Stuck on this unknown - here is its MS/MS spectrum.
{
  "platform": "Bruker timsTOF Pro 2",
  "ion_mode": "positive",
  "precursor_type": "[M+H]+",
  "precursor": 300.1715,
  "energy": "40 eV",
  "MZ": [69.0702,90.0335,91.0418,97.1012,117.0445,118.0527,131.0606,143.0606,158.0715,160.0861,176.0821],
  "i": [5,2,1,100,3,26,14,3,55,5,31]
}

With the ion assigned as [M+H]+, the free molecule has mass 300.1715 - 1.0073 = 299.1642.
21 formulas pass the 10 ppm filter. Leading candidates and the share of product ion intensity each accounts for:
C8H23FN7O2P +2.5 ppm, 91%
C17H21N3O2 +2.8 ppm, 97%
C10H18FN9O +8.0 ppm, 74%
Note: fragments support C17H21N3O2 best. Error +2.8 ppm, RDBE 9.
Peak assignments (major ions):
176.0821 C9H10N3O+, loss of C8H12O
158.0715 C9H8N3+, loss of C8H14O2
131.0606 C8H7N2+, loss of C9H15NO2
118.0527 C7H6N2+, loss of C10H16NO2
97.1012 C7H13+, loss of C10H9N3O2
Portions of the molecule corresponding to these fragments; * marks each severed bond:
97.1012 *C1(CC)CCCC1
Verdict: N-{2-[5-(1-ethylcyclopentyl)-1,2,4-oxadiazol-3-yl]phenyl}acetamide, formula C17H21N3O2, SMILES CCC1(c2nc(-c3ccccc3NC(C)=O)no2)CCCC1.
